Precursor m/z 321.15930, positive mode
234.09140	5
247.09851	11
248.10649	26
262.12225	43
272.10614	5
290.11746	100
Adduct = [M+H]+
Neutral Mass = 320.1525
Candidate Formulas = C20H20N2O2 (-1.4 ppm), C13H20N8S (-3.6 ppm), C15H23F3N2S (-4.3 ppm); 18 CHNOPSFCl formulas within 5 ppm
Formula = C20H20N2O2
Neutral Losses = CH5N (methylamine) to 290.11746
Groups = lactam; methoxy; benzene ring; indole
Smiles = COc1cccc(-c2[nH]c3ccccc3c2C2CCC(=O)N2C)c1
Instrument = Orbitrap ID-X
Collision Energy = NCE 30
